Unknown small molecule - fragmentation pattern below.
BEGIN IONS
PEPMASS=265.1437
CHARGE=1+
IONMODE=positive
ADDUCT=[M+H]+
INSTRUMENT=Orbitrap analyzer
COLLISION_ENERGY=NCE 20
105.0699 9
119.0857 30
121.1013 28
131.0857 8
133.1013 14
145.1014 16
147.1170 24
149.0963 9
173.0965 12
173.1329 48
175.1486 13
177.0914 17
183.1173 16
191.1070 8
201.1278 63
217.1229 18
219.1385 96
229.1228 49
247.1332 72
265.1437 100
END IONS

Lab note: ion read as [M+H]+, so M = 265.1437 - 1.0073 = 264.1364 Da.
Considering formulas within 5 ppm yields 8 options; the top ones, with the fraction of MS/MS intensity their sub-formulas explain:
C15H20O4 +1.0 ppm, 88%
C16H16N4 -4.1 ppm, 35%
C9H21N4O3P +4.9 ppm, 36%
Checked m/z 219.1385 again - fits C14H19O2+ under C15H20O4, nothing fits under C9H21N4O3P.
Record: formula C15H20O4; mass accuracy +1.0 ppm; RDBE 6; chosen by fragment support.
With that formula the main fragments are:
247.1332 C15H19O3+, loss of water (H2O)
229.1228 C15H17O2+, loss of two waters (H4O2)
219.1385 C14H19O2+, loss of formic acid (or H2O + CO) (CH2O2)
201.1278 C14H17O+, loss of CH4O3
173.1329 C13H17+, loss of C2H4O4
121.1013 C9H13+, loss of C6H8O4
119.0857 C9H11+, loss of C6H10O4
Output: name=(4R)-3-methylidene-4-[(E)-3-methyl-4-(4-methyl-5-oxooxolan-2-yl)but-2-enyl]oxolan-2-one; formula=C15H20O4; smiles=C(C(C)=CCC1COC(=O)C1=C)C1CC(C)C(=O)O1
Which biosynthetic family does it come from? Terpenoids > Sesquiterpenoids
Source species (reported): Anthemis pseudocotula, Anthemis indurata, among others
